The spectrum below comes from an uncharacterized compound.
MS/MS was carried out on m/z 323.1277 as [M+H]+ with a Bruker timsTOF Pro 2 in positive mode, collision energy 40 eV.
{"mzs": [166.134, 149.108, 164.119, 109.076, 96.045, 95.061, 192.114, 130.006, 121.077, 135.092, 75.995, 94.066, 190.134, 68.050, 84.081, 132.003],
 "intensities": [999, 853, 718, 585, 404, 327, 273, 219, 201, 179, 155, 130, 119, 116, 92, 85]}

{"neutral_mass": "322.1197", "fragments": "192.114 C10H14N3O+; 166.134 C9H16N3+; 164.119 C9H14N3+; 149.108 C9H13N2+; 130.006 C5H5ClNO+; 109.076 C6H9N2+; 96.045 C5H6NO+; 95.061 C5H7N2+", "formula": "C15H19ClN4O2", "smiles": "Cc1noc(Cl)c1CC(=O)N1CCC(c2ccn(C)n2)CC1"}
